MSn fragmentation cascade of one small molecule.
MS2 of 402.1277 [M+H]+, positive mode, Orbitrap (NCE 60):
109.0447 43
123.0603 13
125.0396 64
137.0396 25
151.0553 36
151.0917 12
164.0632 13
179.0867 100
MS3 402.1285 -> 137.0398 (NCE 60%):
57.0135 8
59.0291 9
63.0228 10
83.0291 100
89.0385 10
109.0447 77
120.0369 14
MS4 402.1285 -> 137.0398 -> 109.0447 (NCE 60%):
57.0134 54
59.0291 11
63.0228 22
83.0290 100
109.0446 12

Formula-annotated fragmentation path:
C20H21FN3O3S+ -(C12H15N3O2S)-> C8H6FO+ -(CO)-> C7H6F+
1. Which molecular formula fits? C20H20FN3O3S
2. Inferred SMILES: C(Cc1nc(-c2cccs2)no1)C(=O)NC1CC(C)(C)Oc2cc(F)ccc21
